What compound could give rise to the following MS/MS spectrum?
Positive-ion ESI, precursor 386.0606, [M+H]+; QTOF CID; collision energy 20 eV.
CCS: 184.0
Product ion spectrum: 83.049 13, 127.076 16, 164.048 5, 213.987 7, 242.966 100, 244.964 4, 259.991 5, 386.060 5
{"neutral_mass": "385.0525", "precursor_ion": "C16H21BrNO5+", "fragments": "259.991 C9H11BrNO3+, 242.966 C9H8BrO3+, 213.987 C8H9BrNO+, 127.076 C7H11O2+, 83.049 C5H7O+", "formula": "C16H20BrNO5", "rdbe": "7", "groups": "carboxylic acid, amide, methoxy, benzene ring, aryl bromide", "smiles": "c1(OC)ccc(C(NC(=O)CC2CCOCC2)C(=O)O)cc1Br"}
